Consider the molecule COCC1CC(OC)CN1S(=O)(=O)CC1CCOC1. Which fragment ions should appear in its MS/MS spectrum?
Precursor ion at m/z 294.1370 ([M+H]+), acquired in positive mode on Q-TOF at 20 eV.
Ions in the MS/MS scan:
98.0604:100 112.0760:105 113.0838:999 128.1070:113 149.0271:214 198.1490:263 262.1110:349 294.1372:132
CCS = 157.0
